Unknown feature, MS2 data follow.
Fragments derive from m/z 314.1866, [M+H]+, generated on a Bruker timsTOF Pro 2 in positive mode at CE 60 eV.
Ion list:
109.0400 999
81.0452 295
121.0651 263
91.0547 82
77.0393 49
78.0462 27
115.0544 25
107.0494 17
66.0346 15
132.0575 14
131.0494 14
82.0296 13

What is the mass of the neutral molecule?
313.1790
Peak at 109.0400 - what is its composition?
C5H5N2O+
Loss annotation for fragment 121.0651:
C10H15N3O
What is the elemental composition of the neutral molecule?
C18H23N3O2
Unsaturation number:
9
Which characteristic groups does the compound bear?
amide, methoxy, benzene ring, imidazole
Write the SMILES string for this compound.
COc1ccc(C2CCCCCN2C(=O)c2c[nH]c(C)n2)cc1
